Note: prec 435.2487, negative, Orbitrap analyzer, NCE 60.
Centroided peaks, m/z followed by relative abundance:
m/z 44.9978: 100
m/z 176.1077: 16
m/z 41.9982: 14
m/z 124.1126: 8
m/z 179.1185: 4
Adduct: [M+HCOO]-. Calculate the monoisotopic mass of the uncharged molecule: 390.2519. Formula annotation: C22H34N2O4. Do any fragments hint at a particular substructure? 41.9982 = cyanate. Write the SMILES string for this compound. COC(=O)C(CC(C)C)NC(=O)CCCNC(=O)c1ccc(C(C)(C)C)cc1.
